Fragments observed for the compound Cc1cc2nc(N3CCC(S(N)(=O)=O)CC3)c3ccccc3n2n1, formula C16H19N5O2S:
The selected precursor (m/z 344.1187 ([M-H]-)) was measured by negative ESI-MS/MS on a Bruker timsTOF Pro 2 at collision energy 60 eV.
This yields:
peaks = {61.9708: 49, 63.9628: 38, 78.9734: 79, 79.9814: 100, 117.0466: 17, 197.0814: 8, 197.0881: 5}
CCS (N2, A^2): 190.2
